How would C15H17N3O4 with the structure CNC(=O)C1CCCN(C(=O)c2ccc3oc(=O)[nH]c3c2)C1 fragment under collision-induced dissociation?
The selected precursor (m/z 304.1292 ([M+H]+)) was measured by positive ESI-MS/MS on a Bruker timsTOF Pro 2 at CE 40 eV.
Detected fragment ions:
84.0810 / 6 C5H10N+, 106.0295 / 5 C6H4NO+, 112.0762 / 7 C6H10NO+, 114.0924 / 4 C6H12NO+, 125.1081 / 3 C7H13N2+, 134.0244 / 10 C7H4NO2+, 143.1186 / 11 C7H15N2O+, 162.0192 / 100 C8H4NO3+
